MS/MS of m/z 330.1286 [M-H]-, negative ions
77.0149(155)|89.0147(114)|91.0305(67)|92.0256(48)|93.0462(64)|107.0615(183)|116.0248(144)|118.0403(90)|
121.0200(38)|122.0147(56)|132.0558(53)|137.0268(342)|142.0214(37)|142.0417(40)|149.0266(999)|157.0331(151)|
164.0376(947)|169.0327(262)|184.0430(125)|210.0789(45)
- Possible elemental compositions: C15H15F2N7 (+0.5 ppm), C8H23FN7O2PS (+1.0 ppm), C16H23ClFNO3 (+2.5 ppm), C11H26ClN3O4S (+7.9 ppm), C10H26N3O5PS (+8.4 ppm); 53 CHNOPSFCl formulas within 10 ppm
- What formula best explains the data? C15H15F2N7
- Which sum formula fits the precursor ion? C15H14F2N7-
- Library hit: N-[3-(difluoromethyl)-[1,2,4]triazolo[4,3-b]pyridazin-6-yl]-1-(pyridin-2-yl)pyrrolidin-3-amine
- Structure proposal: FC(F)c1nnc2ccc(NC3CCN(c4ccccn4)C3)nn12
- Instrument: Bruker timsTOF Pro 2
- Collision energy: 60 eV
- Collision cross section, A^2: 177.6
